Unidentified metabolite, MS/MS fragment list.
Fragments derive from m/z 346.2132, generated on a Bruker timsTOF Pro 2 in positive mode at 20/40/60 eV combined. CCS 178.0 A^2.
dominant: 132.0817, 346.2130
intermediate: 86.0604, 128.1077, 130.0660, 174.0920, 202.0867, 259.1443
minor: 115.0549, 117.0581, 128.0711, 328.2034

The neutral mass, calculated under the [M+H]+ assumption, is 346.2132 - 1.0073 = 345.2059 Da.
With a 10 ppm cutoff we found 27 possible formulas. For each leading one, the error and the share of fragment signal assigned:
C19H27N3O3 +2.0 ppm, 100%
C24H27NO -9.7 ppm, 87%
C15H23N9O +9.8 ppm, 98%
Coverage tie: C19H27N3O3 and C15H23N9O. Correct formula C19H27N3O3, mass error +2.0 ppm, RDBE 8.
How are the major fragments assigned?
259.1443 C15H19N2O2+, loss of morpholine (C4H9NO)
202.0867 C12H12NO2+, loss of C7H16N2O
174.0920 C11H12NO+, loss of C8H16N2O2
132.0817 C9H10N+, loss of C10H18N2O3
130.0660 C9H8N+, loss of C10H20N2O3
128.1077 C7H14NO+, loss of C12H14N2O2
128.0711 C6H10NO2+, loss of C13H18N2O
86.0604 C4H8NO+, loss of C15H20N2O2
So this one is (3S)-2-acetyl-N-[2-(morpholin-4-yl)propyl]-1,2,3,4-tetrahydroisoquinoline-3-carboxamide, C19H27N3O3, with SMILES CC(=O)N1Cc2ccccc2CC1C(=O)NCC(C)N1CCOCC1.
